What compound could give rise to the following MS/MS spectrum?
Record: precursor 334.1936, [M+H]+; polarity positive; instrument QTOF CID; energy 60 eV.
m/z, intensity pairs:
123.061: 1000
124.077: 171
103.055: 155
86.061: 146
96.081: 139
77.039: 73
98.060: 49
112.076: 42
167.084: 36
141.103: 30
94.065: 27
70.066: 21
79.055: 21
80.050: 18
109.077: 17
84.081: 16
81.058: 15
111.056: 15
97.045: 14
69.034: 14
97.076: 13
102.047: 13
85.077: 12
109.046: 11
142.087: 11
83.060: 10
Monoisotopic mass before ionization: 333.1853
Give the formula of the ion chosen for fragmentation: C18H25FN3O2+
Propose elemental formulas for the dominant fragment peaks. 123.061 C8H8F+, 103.055 C8H7+, 96.081 C6H10N+, 86.061 C4H8NO+, 77.039 C6H5+
Calculated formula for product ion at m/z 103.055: C8H7+
Which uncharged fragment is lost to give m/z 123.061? C10H17N3O2
Diagnostic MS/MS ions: 77.039 = phenyl, 70.066 = pyrrolinium (proline/pyrrolidine immonium)
Determine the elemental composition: C18H24FN3O2
What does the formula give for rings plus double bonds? 8
Which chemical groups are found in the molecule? lactam, urea, benzene ring, aryl fluoride
Which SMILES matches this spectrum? Cc1cc(F)ccc1CC(C)NC(=O)N1CC(N2CCCC2=O)C1
